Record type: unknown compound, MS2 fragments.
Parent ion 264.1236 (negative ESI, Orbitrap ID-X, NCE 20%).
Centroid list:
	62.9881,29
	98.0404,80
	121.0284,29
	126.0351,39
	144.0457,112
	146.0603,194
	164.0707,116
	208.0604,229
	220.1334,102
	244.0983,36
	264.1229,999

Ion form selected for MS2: [M-H]-
Which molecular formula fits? C14H19NO4
Propose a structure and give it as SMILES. CC(NC(=O)OC(C)(C)C)c1ccc(C(=O)O)cc1
